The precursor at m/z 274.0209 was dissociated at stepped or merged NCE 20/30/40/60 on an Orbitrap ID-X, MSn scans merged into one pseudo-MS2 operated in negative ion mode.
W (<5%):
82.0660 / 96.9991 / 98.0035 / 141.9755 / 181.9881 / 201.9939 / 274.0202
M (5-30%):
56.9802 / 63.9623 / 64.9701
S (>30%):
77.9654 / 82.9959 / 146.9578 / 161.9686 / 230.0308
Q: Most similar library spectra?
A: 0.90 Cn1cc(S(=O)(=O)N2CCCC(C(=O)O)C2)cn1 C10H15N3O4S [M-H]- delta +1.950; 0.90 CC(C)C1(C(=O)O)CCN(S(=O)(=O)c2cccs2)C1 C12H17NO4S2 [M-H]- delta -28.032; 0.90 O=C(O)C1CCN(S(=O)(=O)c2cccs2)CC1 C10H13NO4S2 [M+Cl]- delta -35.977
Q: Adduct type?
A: [M-H]-
Q: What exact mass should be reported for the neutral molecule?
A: 275.0286
Q: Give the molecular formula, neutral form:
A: C10H13NO4S2
Q: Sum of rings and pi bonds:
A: 5
Q: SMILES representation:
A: O=C(O)C1CCCN(S(=O)(=O)c2cccs2)C1
